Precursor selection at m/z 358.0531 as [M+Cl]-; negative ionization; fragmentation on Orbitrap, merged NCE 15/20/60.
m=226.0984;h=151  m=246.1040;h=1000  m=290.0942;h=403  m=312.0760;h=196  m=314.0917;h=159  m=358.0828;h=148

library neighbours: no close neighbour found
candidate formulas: C15H15ClFN3O2 (0.0 ppm), C11H13F4N5S (+2.8 ppm), C11H16F2N3O4P (-2.9 ppm), C15H17NO5S (+3.0 ppm); 31 CHNOPSFCl formulas within 5 ppm
formula: C15H15ClFN3O2
precursor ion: C15H15Cl2FN3O2-
fragments: 246.1040 C13H13FN3O-
groups: urea; benzene ring; aryl fluoride; aryl chloride
smiles: Cc1cc(CNC(=O)NC2CC2c2ccc(Cl)c(F)c2)no1
